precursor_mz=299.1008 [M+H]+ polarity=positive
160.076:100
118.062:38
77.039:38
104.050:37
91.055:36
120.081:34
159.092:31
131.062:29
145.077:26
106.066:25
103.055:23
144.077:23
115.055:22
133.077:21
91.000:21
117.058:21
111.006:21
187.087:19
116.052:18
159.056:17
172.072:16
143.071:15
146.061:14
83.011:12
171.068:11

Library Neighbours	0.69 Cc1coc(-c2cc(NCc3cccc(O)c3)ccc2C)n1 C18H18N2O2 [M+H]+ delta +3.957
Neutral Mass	298.0929
Formula	C14H13F3N2O2
Precursor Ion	C14H14F3N2O2+
Fragments	106.066 C7H8N+, 91.055 C7H7+, 91.000 C3HF2O+
Rdbe	8
Smiles	Cc1coc(-c2cc(NC(=O)CC(F)(F)F)ccc2C)n1
Instrument	Bruker timsTOF Pro 2
Collision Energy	60 eV
Ccs	167.0
